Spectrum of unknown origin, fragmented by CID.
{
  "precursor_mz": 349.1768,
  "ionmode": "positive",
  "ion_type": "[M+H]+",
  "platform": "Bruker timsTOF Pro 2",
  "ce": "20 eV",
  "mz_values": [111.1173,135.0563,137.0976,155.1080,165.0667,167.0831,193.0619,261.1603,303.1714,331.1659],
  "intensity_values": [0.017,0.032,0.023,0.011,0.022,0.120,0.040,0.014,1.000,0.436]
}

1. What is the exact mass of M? 348.1685
2. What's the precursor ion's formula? C18H25N2O5+
3. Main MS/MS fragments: 331.1659 C18H23N2O4+; 303.1714 C17H23N2O3+; 193.0619 C9H9N2O3+; 167.0831 C8H11N2O2+; 135.0563 C7H7N2O+
4. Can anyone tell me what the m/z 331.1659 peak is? C18H23N2O4+
5. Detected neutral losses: H2O (water) to 331.1659, CH2O2 (formic acid (or H2O + CO)) to 303.1714
6. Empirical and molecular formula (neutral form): C18H24N2O5
7. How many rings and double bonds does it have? 8
8. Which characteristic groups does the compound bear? carboxylic acid, amide, methoxy, carbamate, benzene ring
9. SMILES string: COC(=O)Nc1ccc(NC(=O)CC2(C(=O)O)CCCCCC2)cc1
